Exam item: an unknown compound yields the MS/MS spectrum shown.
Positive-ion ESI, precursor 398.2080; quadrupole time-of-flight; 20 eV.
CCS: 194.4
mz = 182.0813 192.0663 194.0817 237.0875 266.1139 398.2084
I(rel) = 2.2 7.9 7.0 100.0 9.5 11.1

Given [M+H]+, one obtains M = 398.2080 - 1.0073 = 397.2007 Da.
Formula: C22H27N3O4, +1.4 ppm, RDBE 11 (one of 71 candidates at 10 ppm).
Explained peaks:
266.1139 C12H16N3O4+, loss of C10H12
237.0875 C11H13N2O4+, loss of C11H15N
194.0817 C10H12NO3+, loss of C12H16N2O
192.0663 C10H10NO3+, loss of C12H18N2O
Which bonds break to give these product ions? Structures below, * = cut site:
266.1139 *CN(*)C(=O)NCc1ccc(OCC(N)=O)c(OC)c1
237.0875 *C(=O)NCc1ccc(OCC(N)=O)c(OC)c1
194.0817 *Cc1ccc(OCC(N)=O)c(OC)c1
192.0663 *Cc1ccc(OCC(N)=O)c(OC)c1
Compound: N-{[4-(carbamoylmethoxy)-3-methoxyphenyl]methyl}-3,3-dimethyl-2-phenylazetidine-1-carboxamide. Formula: C22H27N3O4. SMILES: COc1cc(CNC(=O)N2CC(C)(C)C2c2ccccc2)ccc1OCC(N)=O.
